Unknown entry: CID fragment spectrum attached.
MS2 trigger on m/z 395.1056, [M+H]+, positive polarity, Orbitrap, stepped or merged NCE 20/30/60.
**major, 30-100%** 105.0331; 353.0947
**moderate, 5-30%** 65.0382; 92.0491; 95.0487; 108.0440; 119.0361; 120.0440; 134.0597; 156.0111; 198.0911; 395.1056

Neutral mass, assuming [M+H]+: 395.1056 - 1.0073 = 394.0983 Da.
Formula: C21H18N2O4S, -1.0 ppm, RDBE 14 (one of 96 candidates at 5 ppm).
Interpretation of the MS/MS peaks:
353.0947 C19H17N2O3S+, loss of ketene (C2H2O)
156.0111 C6H6NO2S+, loss of C15H13NO2
134.0597 C8H8NO+, loss of C13H11NO3S
120.0440 C7H6NO+, loss of C14H13NO3S
119.0361 C7H5NO+, loss of C14H14NO3S
105.0331 C7H5O+, loss of C14H14N2O3S; benzoyl
92.0491 C6H6N+, loss of C15H13NO4S
The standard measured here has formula C21H18N2O4S and structure CC(=O)Nc1ccc(S(=O)(=O)Nc2ccc(C(=O)c3ccccc3)cc2)cc1.
